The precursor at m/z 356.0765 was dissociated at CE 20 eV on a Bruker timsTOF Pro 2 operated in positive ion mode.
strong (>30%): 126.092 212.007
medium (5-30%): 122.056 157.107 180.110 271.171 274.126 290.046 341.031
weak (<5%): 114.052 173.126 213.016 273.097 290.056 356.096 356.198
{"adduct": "[M+H]+", "neutral_mass": "355.0690", "formula": "C16H15F2NO4S", "smiles": "COC(=O)C(Cc1ccccc1)NS(=O)(=O)c1cc(F)cc(F)c1"}
